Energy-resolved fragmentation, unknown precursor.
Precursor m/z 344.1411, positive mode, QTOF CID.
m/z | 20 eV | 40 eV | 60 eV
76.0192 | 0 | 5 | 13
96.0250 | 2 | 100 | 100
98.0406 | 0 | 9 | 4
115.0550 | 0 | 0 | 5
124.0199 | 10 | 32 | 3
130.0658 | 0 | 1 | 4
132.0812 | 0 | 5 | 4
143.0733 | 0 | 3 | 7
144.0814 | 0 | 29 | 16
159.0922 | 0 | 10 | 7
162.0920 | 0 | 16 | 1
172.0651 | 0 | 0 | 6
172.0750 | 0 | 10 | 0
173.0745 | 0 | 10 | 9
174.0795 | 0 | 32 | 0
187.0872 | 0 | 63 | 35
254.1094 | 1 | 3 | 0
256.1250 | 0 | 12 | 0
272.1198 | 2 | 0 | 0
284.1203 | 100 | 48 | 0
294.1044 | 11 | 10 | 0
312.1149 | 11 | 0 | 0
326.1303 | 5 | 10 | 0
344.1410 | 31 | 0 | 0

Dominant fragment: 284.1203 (C16H15FN3O+) at low energy, 96.0250 (C5H3FN+) at high energy.
Adduct	[M+H]+
Fragments	312.1149 C17H15FN3O2+, 294.1044 C17H13FN3O+, 284.1203 C16H15FN3O+, 256.1250 C15H15FN3+, 172.0750 C11H10NO+, 124.0199 C6H3FNO+, 96.0250 C5H3FN+
Formula	C18H18FN3O3
Name	5-fluoro-N-[1-(2-methoxyacetyl)-1,2,3,4-tetrahydroquinolin-7-yl]pyridine-2-carboxamide
Smiles	N1(C(=O)COC)CCCc2ccc(NC(=O)c3ccc(F)cn3)cc21
